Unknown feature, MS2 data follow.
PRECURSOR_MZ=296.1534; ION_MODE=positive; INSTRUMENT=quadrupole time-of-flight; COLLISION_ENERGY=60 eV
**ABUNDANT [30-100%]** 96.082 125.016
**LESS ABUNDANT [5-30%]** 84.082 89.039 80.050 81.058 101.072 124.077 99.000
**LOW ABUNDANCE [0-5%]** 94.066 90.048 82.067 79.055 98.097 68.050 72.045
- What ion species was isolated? [M+H]+
- Neutral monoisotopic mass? 295.1451
- Neutral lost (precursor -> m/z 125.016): C8H17N3O
- Are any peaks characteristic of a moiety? 125.016 = chlorobenzyl; 84.082 = tetrahydropyridinium (piperidine type)
- Chemical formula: C15H22ClN3O
- How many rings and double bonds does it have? 6
- Report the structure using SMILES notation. CNC(=O)CN1CCC(NCc2ccccc2Cl)CC1
